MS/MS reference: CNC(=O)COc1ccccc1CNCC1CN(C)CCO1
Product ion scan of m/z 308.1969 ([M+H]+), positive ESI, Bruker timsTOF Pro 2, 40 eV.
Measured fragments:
```
72.045 10
91.055 12
107.049 100
119.049 8
121.065 21
147.045 15
178.087 19
```
